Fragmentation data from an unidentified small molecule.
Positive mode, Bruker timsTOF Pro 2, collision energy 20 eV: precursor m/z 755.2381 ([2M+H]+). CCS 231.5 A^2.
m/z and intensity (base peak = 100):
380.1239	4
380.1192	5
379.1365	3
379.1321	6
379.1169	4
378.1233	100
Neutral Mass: 377.1158
Precursor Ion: C32H39N10O8S2+
Fragments: 378.1233 C16H20N5O4S+
Formula: C16H19N5O4S
Smiles: Cn1cc(C2OCCCC2NS(=O)(=O)c2ccc3[nH]c(=O)[nH]c3c2)cn1
